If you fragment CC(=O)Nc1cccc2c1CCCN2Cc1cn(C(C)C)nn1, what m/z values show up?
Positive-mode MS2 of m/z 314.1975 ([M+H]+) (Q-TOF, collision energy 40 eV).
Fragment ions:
[80.051;20|81.058;22|121.077;23 [C7H9N2+]|130.066;14 [C9H8N+]|132.082;25 [C9H10N+]|147.092;26 [C9H11N2+]|148.100;41 [C9H12N2+]|149.108;66 [C9H13N2+]|150.092;17 [C9H12NO+]|157.077;20 [C10H9N2+]|163.088;29 [C9H11N2O+]|173.108;12 [C11H13N2+]|185.108;100 [C12H13N2+]|186.104;21|190.111;16|191.118;25 [C11H15N2O+]]
